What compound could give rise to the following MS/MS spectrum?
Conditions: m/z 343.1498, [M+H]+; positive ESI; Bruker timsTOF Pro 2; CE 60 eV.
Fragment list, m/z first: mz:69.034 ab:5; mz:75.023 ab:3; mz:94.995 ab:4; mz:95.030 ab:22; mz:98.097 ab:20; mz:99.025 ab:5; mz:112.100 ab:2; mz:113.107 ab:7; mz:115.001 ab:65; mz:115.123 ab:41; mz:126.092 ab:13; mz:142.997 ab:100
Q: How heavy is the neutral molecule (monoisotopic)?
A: 342.1413
Q: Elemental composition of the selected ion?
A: C16H24FN2O3S+
Q: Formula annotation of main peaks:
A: 142.997 C6H4FOS+, 115.123 C6H15N2+, 115.001 C5H4FS+, 98.097 C6H12N+, 95.030 C6H4F+
Q: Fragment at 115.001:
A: C5H4FS+
Q: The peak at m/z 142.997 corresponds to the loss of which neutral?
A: C10H20N2O2
Q: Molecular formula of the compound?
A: C16H23FN2O3S
Q: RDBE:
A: 6
Q: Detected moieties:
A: amide, secondary amine, benzene ring, piperazine, aryl fluoride
Q: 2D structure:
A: CC1CN(C(=O)CC(C)S(=O)(=O)c2ccc(F)cc2)CC(C)N1
